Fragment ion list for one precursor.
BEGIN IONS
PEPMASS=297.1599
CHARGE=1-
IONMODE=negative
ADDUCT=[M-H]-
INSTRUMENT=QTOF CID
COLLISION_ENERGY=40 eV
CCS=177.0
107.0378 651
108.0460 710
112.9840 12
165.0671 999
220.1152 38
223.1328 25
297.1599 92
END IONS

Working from [M-H]-: M = 297.1599 + 1.0073 = 298.1672 Da.
Formula: C18H22N2O2, -3.2 ppm, RDBE 9 (one of 23 candidates at 10 ppm).
The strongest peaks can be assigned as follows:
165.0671 C8H9N2O2-, loss of C10H12
108.0460 C6H6NO-, loss of C12H15NO
107.0378 C6H5NO-, loss of C12H16NO
Pieces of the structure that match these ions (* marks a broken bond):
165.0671 *N(C)C(=O)c1c[nH]c(C)cc1=O
108.0460 *c1c[nH]c(C)cc1=O
107.0378 *c1c[nH]c(C)cc1=O
Taken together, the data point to N-[1-(2,5-dimethylphenyl)ethyl]-N,6-dimethyl-4-oxo-1,4-dihydropyridine-3-carboxamide (C18H22N2O2; Cc1ccc(C)c(C(C)N(C)C(=O)c2c[nH]c(C)cc2=O)c1).
A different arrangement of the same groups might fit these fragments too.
